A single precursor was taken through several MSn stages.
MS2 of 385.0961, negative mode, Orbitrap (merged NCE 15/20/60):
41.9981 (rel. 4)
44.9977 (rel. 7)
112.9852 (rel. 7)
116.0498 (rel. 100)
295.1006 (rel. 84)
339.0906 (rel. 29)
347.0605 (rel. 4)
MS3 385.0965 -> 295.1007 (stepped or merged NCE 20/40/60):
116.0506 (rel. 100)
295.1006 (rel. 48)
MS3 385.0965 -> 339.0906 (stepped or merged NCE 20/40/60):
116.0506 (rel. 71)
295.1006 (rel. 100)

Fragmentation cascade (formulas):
C20H18ClN2O4- -(C2H2O4)-> C18H16ClN2-
C20H18ClN2O4- -(CH2O2)-> C19H16ClN2O2-
Q: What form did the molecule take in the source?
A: [M+HCOO]-
Q: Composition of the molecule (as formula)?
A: C19H17ClN2O2
Q: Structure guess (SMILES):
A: CCCN1C(=O)C(O)(c2c[nH]c3ccccc23)c2cc(Cl)ccc21
